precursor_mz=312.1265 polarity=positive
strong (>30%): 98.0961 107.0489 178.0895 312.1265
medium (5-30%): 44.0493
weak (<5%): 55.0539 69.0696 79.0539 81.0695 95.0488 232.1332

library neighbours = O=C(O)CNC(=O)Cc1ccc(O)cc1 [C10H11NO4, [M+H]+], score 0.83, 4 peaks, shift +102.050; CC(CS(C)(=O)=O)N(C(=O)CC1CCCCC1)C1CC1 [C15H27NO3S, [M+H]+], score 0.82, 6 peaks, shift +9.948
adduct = [M+H]+
formula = C15H21NO4S
groups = amide; sulfone; phenol; benzene ring
smiles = CS(=O)(=O)C1CCCN(C(=O)Cc2ccc(O)cc2)CC1
instrument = Orbitrap ID-X
collision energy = stepped or merged NCE 20/30/60
